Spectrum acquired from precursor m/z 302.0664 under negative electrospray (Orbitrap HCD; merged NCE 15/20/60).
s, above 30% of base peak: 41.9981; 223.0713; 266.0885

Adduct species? [M+Cl]-. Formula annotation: C10H13N5O4. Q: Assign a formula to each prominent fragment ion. 266.0885 C10H12N5O4-, 223.0713 C10H11N2O4-, 41.9981 CNO-. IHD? 7. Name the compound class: Pyrimidine 2,3-dideoxyribonucleosides. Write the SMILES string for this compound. Cc1cn(C2CC(N=[N+]=[N-])C(CO)O2)c(=O)[nH]c1=O. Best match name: zidovudine [azt].
